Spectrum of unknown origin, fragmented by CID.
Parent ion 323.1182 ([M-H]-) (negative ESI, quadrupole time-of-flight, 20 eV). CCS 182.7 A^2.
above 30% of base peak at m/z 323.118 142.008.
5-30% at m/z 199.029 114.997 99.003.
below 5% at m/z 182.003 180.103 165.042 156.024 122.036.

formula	C14H20N4O3S
smiles	NC(=O)c1cnc(NC(=O)CNC(=O)CCC2CCCC2)s1
